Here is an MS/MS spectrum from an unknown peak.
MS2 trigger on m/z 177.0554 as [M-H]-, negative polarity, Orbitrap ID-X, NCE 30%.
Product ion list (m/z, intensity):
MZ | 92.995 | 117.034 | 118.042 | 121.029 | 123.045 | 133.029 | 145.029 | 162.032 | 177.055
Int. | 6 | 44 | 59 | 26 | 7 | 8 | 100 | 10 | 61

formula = C10H10O3
class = Phenylpropanoids and polyketides > Cinnamic acids and derivatives > Hydroxycinnamic acids and derivatives
smiles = COC(=O)C=Cc1ccc(O)cc1
name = Methyl 4-hydroxycinnamate
reported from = Plumeria obtusa, Phellodendron chinense, Phellodendron amurense, Hornstedtia reticulata and others
